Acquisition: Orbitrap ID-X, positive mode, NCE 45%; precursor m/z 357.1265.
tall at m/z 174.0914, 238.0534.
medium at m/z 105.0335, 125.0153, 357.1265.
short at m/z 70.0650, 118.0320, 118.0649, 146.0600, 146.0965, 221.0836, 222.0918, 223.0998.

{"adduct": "[M+H]+", "formula": "C19H20N2O3S", "smiles": "O=C(c1ccc(S(=O)(=O)N2CCCC2)cc1)N1CCc2ccccc21"}
